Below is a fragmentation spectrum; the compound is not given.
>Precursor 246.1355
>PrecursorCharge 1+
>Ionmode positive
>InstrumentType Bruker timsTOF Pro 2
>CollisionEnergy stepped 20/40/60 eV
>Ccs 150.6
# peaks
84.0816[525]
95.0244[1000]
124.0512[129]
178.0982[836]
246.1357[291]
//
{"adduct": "[M+H]+", "formula": "C12H15N5O", "smiles": "O=C(c1ccn[nH]1)N1CCCC(n2cccn2)C1", "name": "3-(1H-pyrazol-1-yl)-1-(1H-pyrazole-5-carbonyl)piperidine"}
